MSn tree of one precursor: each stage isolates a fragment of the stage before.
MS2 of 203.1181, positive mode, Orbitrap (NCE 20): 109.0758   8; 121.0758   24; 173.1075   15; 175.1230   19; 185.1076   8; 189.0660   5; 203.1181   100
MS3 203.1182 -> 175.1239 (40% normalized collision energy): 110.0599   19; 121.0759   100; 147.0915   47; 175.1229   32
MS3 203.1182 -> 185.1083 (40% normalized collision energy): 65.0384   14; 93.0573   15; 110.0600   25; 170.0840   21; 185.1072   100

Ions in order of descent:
C12H15N2O+ -(CO)-> C11H15N2+
C12H15N2O+ -(H2O)-> C12H13N2+
adduct	[M+H-H2O]+
formula	C12H16N2O2
smiles	c1(N2CCC(C(=O)O)CC2)ccc(C)cn1
